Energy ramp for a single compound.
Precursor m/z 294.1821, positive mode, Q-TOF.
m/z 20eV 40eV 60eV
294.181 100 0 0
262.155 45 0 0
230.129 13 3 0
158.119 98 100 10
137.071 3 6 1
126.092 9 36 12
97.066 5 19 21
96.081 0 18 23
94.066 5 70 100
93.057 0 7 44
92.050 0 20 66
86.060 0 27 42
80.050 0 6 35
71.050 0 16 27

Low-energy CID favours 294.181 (C15H24N3O3+), whereas high-energy CID favours 94.066 (C6H8N+).
{"adduct": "[M+H]+", "fragments": "262.155 C14H20N3O2+; 230.129 C13H16N3O+; 158.119 C8H16NO2+; 126.092 C7H12NO+; 97.066 C6H9O+; 96.081 C6H10N+; 94.066 C6H8N+; 93.057 C6H7N+", "formula": "C15H23N3O3", "smiles": "COCC1CC(OC)CN1CC(=O)NCc1cccnc1"}
